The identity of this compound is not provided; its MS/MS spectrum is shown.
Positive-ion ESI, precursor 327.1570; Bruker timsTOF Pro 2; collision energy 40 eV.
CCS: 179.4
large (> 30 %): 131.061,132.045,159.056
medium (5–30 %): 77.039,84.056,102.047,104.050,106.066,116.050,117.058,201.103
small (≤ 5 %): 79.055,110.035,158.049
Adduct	[M+H]+
Fragments	201.103 C12H13N2O+; 159.056 C9H7N2O+; 132.045 C8H6NO+; 131.061 C8H7N2+; 106.066 C7H8N+
Diagnostic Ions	77.039 = phenyl
Formula	C16H18N6O2
Smiles	CCCc1nc(C(NC(=O)Nc2cn[nH]c2)c2ccccc2)no1
